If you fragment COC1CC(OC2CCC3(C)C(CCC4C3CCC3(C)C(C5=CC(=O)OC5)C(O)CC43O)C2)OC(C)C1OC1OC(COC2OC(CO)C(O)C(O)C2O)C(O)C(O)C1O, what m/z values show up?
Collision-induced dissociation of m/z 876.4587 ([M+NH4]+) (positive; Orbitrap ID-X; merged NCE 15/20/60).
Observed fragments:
**+++ (30-100%)** 357.242 [C23H33O3+]	375.253 [C23H35O4+]	323.134 [C13H23O9+]	85.028 [C4H5O2+]	87.044 [C4H7O2+]	339.232 [C23H31O2+]
**++ (5-30%)** 273.097 [C12H17O7+]	325.113 [C12H21O10+]	145.049 [C6H9O4+]	129.054 [C6H9O3+]	163.060 [C6H11O5+]	161.081 [C7H13O4+]
